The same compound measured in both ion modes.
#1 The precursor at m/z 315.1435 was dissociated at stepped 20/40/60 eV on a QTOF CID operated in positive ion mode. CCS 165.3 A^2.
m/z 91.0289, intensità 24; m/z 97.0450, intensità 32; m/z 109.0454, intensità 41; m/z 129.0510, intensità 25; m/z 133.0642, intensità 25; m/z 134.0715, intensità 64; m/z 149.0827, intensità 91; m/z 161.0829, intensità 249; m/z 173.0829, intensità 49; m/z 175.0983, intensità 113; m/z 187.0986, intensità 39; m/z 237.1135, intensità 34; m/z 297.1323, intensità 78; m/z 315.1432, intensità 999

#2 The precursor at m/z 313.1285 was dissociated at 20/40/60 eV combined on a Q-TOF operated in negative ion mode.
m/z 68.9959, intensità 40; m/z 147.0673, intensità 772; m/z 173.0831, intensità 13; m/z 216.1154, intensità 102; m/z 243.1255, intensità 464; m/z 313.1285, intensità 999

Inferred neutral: 314.1362 from 315.1435 as [M+H]+; 314.1358 from 313.1285 as [M-H]-
Question: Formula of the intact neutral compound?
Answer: C14H17F3N4O
Question: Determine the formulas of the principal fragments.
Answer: from the [M+H]+ precursor, 297.1323 C14H16F3N4+; 175.0983 C9H11N4+; 149.0827 C7H9N4+; 134.0715 C7H8N3+; 109.0454 C4H7F2O+
Question: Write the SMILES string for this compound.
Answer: n1nc(C)c(C)c(C#N)c1N1CCCC(O)(C(F)(F)F)CC1
Question: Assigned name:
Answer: 3-[4-hydroxy-4-(trifluoromethyl)azepan-1-yl]-5,6-dimethylpyridazine-4-carbonitrile
